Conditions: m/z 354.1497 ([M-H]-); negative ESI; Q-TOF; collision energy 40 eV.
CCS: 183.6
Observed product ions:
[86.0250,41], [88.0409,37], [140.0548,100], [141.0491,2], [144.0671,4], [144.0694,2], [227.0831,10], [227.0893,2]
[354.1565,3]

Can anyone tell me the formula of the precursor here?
C16H24N3O4S-
Calculated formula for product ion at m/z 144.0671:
C6H10NO3-
So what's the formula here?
C16H25N3O4S
Count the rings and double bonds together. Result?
6
Identify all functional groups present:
carboxylic acid; amide; tertiary amine; morpholine; thiazole
Tentative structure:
CN(CC(=O)O)CC1CN(C(=O)c2cnc(C(C)(C)C)s2)CCO1
